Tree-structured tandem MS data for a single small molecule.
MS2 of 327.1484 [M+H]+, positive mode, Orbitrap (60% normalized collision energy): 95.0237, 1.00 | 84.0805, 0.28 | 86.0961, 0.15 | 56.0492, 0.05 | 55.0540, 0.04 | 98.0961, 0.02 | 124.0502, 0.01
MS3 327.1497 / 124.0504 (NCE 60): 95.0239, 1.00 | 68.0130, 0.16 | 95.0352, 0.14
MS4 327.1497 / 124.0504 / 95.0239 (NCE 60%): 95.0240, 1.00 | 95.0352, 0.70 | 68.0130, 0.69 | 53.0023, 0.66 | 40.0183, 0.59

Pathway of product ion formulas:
C14H23N4O3S+, minus C9H17NO2S gives C5H6N3O+, minus CH3N gives C4H3N2O+
Identify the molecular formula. C14H22N4O3S. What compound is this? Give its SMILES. C(=O)(c1cn[nH]c1)N1CCC(S(=O)(=O)N2CCCCC2)CC1.
